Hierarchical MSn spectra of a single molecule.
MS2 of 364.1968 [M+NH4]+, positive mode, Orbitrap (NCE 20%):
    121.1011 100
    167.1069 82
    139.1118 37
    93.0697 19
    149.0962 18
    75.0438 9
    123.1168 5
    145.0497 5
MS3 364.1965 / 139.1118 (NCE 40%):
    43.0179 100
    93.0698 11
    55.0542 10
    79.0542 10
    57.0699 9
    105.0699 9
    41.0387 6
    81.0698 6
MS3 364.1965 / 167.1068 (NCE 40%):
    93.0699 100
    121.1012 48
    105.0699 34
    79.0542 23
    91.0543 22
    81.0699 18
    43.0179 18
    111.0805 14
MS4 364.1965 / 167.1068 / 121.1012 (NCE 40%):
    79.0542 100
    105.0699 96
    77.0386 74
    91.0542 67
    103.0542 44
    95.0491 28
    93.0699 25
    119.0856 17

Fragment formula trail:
C16H30NO8+, minus C7H15NO7 gives C9H15O+
C16H30NO8+, minus C6H15NO6 gives C10H15O2+, minus CH2O2 gives C9H13+
1. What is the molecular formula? C16H26O8
2. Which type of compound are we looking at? Terpene glycosides
3. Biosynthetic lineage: Terpenoids / Monoterpenoids
4. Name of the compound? [(2S,3R,4S,5S,6R)-3,4,5-trihydroxy-6-(hydroxymethyl)oxan-2-yl] (2E,6E)-8-hydroxy-2,6-dimethylocta-2,6-dienoate
5. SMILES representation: CC(=CCO)CCC=C(C)C(=O)OC1OC(CO)C(O)C(O)C1O
